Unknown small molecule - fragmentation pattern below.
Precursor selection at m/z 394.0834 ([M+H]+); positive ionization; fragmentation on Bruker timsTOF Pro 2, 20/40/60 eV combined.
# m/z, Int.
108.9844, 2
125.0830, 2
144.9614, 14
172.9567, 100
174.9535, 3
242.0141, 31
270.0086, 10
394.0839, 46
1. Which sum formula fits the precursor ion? C17H18Cl2N5O2+
2. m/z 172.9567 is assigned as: C7H3Cl2O+
3. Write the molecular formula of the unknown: C17H17Cl2N5O2
4. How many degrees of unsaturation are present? 11
5. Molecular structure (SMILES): O=C(C1CCCN1C(=O)c1ccc(Cl)c(Cl)c1)N1CCn2cnnc2C1
